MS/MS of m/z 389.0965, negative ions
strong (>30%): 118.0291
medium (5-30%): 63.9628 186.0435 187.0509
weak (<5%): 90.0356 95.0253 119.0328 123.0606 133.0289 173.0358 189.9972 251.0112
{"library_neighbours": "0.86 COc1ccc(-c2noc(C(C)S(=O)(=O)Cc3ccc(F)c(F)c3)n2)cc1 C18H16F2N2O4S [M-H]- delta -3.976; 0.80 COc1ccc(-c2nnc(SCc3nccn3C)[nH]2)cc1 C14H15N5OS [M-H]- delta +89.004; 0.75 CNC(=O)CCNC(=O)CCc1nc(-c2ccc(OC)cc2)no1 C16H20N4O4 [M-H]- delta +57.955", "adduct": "[M-H]-", "formula": "C19H19FN2O4S", "smiles": "COc1ccc(-c2noc(C(C)S(=O)(=O)Cc3ccc(F)cc3C)n2)cc1", "instrument": "Bruker timsTOF Pro 2", "collision_energy": "60 eV", "ccs": "192.5"}
